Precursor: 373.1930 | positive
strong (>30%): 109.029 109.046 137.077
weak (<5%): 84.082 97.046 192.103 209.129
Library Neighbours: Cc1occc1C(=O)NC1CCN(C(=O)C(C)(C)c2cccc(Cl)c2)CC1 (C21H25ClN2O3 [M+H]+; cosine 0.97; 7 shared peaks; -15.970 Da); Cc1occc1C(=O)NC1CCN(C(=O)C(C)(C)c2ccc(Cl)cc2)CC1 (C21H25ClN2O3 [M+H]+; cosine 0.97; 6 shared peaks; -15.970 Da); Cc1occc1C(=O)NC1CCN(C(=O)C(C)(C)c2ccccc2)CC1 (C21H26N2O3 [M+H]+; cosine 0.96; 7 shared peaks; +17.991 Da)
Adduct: [M+H]+
Formula: C21H25FN2O3
Smiles: Cc1occc1C(=O)NC1CCN(C(=O)C(C)(C)c2cccc(F)c2)CC1
Name: N-{1-[2-(3-fluorophenyl)-2-methylpropanoyl]piperidin-4-yl}-2-methylfuran-3-carboxamide
Instrument: Bruker timsTOF Pro 2
Collision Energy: 40 eV
Ccs: 184.8
